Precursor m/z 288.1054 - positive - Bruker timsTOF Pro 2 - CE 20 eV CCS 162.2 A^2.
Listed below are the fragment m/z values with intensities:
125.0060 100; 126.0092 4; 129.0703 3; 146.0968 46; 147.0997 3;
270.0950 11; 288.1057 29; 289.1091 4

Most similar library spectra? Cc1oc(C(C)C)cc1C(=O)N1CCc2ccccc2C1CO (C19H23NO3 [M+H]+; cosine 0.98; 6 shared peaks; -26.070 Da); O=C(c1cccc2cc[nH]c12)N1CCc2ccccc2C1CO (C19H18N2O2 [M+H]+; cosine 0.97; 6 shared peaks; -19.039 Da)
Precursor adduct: [M+H]+
State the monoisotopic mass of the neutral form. 287.0980
Candidate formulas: C16H17NO2S (+0.4 ppm), C10H20Cl2FN3O (+4.8 ppm), C16H14FNO3 (+8.2 ppm), C13H19Cl2N3 (+8.8 ppm); 32 CHNOPSFCl formulas within 10 ppm
What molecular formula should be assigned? C16H17NO2S
Elucidated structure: Cc1cscc1C(=O)N1CCc2ccccc2C1CO
Identify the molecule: [2-(4-methylthiophene-3-carbonyl)-1,2,3,4-tetrahydroisoquinolin-1-yl]methanol
